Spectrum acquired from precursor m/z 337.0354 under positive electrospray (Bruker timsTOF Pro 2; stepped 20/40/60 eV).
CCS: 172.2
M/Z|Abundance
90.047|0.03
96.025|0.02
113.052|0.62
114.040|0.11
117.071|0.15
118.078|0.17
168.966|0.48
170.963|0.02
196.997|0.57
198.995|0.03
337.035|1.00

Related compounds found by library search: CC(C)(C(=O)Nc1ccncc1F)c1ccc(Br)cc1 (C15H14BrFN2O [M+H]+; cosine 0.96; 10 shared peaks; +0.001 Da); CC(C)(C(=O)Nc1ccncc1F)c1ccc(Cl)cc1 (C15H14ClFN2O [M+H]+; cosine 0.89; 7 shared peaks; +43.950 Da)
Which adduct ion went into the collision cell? [M+H]+
What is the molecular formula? C15H14BrFN2O
Annotate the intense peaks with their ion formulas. 118.078 C9H10+; 113.052 C5H6FN2+
Best-matching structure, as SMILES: CC(C)(C(=O)Nc1ccncc1F)c1cccc(Br)c1
Known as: 2-(3-bromophenyl)-N-(3-fluoropyridin-4-yl)-2-methylpropanamide
